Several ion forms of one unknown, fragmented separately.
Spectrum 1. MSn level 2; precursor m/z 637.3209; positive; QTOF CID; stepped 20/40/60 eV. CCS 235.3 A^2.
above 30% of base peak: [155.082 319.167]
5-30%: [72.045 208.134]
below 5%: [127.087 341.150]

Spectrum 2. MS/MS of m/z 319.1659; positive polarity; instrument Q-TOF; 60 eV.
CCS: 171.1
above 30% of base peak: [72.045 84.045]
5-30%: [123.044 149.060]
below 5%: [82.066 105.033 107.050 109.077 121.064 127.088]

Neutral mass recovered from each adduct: 318.1568 from 637.3209 as [2M+H]+; 318.1586 from 319.1659 as [M+H]+.
{"formula": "C17H22N2O4", "fragments": "from the [2M+H]+ precursor, 319.167 C17H23N2O4+; 208.134 C12H18NO2+; 155.082 C7H11N2O2+; 72.045 C3H6NO+", "smiles": "CC1(C)Cc2cccc(OCCNC(=O)C3CCC(=O)N3)c2O1", "name": "N-{2-[(2,2-dimethyl-2,3-dihydro-1-benzofuran-7-yl)oxy]ethyl}-5-oxopyrrolidine-2-carboxamide"}
